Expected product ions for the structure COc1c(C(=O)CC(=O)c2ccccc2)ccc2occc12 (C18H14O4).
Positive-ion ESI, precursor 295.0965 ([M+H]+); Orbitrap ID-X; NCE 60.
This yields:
# mz | Int. | Ion
105.0330 | 100 | C7H5O+
175.0387 | 92 | C10H7O3+
178.0257 | 63 | 
95.0487 | 27 | 
160.0151 | 24 | C9H4O3+
91.0538 | 10 | C7H7+
68.9967 | 7 | C3HO2+
119.0488 | 6 | C8H7O+
132.0201 | 5 | C8H4O2+
147.0435 | 4 | C9H7O2+
77.0382 | 3 | C6H5+
